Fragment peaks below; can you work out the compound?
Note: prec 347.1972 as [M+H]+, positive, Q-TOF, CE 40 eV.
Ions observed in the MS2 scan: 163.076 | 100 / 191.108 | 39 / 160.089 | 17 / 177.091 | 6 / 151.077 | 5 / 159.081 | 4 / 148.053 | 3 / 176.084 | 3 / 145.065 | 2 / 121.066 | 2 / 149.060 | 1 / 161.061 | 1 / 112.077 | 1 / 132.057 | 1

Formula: C19H26N2O4
Which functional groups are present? amide, lactam, methoxy, benzene ring
What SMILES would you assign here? COc1ccc(C2(C(=O)NC3CCC(=O)NC3C)CCC2)cc1OC
What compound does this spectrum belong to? 1-(3,4-dimethoxyphenyl)-N-(2-methyl-6-oxopiperidin-3-yl)cyclobutane-1-carboxamide
